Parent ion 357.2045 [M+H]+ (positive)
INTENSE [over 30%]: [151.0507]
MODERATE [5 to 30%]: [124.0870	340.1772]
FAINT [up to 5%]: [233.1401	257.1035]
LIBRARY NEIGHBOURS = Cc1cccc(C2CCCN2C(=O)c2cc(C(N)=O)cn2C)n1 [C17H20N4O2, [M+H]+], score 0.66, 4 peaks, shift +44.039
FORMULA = C18H24N6O2
GROUPS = amide, piperidine
SMILES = Cn1cc(C(N)=O)cc1C(=O)N1CCCCC1c1nnc2n1CCCC2
INSTRUMENT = Bruker timsTOF Pro 2
COLLISION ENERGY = 40 eV
